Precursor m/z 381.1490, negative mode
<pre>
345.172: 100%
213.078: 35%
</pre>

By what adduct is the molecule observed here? [M+Cl]-. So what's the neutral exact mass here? 346.1794. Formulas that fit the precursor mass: C21H22N4O (+0.7 ppm), C15H27ClF4N2 (-0.8 ppm), C21H30S2 (+2.0 ppm), C19H27N2O2P (-4.1 ppm); 23 CHNOPSFCl formulas within 5 ppm. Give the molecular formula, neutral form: C21H22N4O. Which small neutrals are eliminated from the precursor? ClH (hydrogen chloride) to 345.172. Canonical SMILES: c12ccccc1[nH]c(C1=C(O)CN(C(C)CCc3ccccc3)C1=N)n2. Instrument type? Orbitrap ID-X, MSn scans merged into one pseudo-MS2. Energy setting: merged NCE 15/20/40/60.
